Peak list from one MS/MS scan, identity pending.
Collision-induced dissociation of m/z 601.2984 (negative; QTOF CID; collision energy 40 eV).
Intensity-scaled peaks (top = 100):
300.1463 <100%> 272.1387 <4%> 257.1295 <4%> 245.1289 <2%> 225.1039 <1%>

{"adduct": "[2M-H]-", "formula": "C15H19N5O2", "smiles": "COCCC1(C(=O)Nc2ccc(Cc3nnn[nH]3)cc2)CC1"}
